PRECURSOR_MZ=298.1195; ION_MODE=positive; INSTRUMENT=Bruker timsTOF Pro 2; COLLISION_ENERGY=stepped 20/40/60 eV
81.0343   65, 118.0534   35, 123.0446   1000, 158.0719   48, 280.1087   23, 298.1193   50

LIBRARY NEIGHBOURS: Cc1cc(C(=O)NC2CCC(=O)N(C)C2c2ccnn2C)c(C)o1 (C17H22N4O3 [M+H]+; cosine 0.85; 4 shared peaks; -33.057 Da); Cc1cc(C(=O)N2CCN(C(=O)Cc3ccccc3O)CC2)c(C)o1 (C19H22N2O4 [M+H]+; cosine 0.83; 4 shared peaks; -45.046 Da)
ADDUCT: [M+H]+
NEUTRAL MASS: 297.1113
FORMULA: C16H15N3O3
SMILES: c1ccc(NC(C)=O)c(-c2noc(-c3cc(C)oc3C)n2)c1
